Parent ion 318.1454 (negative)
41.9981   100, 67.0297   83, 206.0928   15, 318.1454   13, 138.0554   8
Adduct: [M-H]-
Formula: C16H21N3O4
Smiles: O=C(NC1CC(Cn2ccnc2)CC1O)c1ccc(COC)o1
Instrument: Orbitrap ID-X
Collision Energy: 30% (normalized)
